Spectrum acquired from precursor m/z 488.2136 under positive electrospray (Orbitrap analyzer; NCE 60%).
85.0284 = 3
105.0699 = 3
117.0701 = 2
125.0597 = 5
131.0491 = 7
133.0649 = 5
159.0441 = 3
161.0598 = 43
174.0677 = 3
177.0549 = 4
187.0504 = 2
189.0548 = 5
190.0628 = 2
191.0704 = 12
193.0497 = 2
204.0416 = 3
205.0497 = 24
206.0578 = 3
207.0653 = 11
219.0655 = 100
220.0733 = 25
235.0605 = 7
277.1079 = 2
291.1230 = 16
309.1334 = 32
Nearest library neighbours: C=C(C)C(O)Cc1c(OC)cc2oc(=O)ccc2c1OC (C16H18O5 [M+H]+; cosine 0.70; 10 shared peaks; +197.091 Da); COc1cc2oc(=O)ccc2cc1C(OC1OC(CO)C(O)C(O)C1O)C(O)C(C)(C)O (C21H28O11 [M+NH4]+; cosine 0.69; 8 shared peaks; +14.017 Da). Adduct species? [M+NH4]+. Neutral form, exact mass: 470.1788. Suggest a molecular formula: C22H30O11. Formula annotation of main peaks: 309.1334 C16H21O6+, 220.0733 C12H12O4+, 219.0655 C12H11O4+, 205.0497 C11H9O4+, 161.0598 C10H9O2+. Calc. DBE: 8. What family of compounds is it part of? Fatty Acyls / Fatty acyl glycosides. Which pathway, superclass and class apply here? Shikimates and Phenylpropanoids / Coumarins / Simple coumarins. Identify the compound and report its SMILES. COc1cc2oc(=O)ccc2c(OC)c1CC(O)C(C)(C)OC1OC(CO)C(O)C(O)C1O.
